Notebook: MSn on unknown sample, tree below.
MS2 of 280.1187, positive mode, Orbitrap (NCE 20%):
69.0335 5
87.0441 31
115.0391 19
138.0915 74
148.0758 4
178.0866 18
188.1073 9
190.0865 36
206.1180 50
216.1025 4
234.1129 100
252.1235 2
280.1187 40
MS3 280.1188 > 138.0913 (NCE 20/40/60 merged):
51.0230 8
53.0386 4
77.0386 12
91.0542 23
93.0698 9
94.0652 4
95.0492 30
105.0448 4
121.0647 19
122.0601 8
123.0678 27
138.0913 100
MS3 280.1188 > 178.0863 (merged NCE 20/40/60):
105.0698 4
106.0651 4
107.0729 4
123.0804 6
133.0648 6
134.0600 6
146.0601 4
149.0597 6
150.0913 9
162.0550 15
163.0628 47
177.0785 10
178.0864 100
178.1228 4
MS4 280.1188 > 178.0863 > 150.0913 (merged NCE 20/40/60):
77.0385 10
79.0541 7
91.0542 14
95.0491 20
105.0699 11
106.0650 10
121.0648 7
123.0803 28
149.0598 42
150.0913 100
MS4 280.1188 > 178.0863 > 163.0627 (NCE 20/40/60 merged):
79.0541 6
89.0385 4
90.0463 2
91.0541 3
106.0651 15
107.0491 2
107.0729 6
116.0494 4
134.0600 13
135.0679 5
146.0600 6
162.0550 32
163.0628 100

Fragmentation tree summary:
C14H18NO5+ -(C6H6O4)-> C8H12NO+
C14H18NO5+ -(C4H6O3)-> C10H12NO2+ -(CO)-> C9H12NO+
C14H18NO5+ -(C4H6O3)-> C10H12NO2+ -(CH3)-> C9H9NO2+
Q: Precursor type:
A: [M+H]+
Q: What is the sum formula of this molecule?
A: C14H17NO5
Q: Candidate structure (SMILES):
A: Cc1ccc(NC(=O)C2CCC(C(=O)O)O2)c(C)c1O
